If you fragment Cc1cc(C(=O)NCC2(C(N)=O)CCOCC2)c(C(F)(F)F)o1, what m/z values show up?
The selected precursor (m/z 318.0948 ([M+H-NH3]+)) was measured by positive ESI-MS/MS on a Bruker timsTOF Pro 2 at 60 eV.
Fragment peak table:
TALL (above 30% of base peak) at m/z 101.0202 [C5H3F2+] 121.0264 [C5H4F3+] 149.0211 [C6H4F3O+] 177.0157 [C7H4F3O2+].
MEDIUM (5-30%) at m/z 71.0296 75.0037 97.0647 [C6H9O+] 99.0242 127.0195 134.0241 [C7H4NO2+].
SHORT (below 5%) at m/z 77.0390 [C6H5+] 79.0183 [C5H3O+] 95.0105.
Collision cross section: 165.2
